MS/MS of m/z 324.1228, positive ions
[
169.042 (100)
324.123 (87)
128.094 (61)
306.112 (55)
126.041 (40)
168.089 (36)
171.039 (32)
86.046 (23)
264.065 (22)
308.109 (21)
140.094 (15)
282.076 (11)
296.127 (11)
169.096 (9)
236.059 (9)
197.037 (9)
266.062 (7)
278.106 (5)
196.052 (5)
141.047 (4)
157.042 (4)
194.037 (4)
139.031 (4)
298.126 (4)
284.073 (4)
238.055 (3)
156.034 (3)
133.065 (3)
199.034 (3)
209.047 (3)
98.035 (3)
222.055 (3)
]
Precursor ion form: [M+H]+. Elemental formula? C14H18ClN5O2. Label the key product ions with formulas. 306.112 C14H17ClN5O+, 169.042 C9H10ClO+, 128.094 C4H10N5+. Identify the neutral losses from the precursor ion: H2O (water) to 306.112. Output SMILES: CCCn1nnc(NC(=O)COc2cc(C)c(Cl)c(C)c2)n1. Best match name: 2-(4-chloro-3,5-dimethylphenoxy)-N-(2-propyl-2H-1,2,3,4-tetrazol-5-yl)acetamide. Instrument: Bruker timsTOF Pro 2. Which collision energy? 20 eV. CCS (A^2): 182.9.
